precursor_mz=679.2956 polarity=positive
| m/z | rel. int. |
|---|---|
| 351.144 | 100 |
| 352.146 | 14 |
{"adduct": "[2M+Na]+", "formula": "C17H20N4O3", "instrument": "Bruker timsTOF Pro 2", "collision_energy": "40 eV", "ccs": "261.6"}
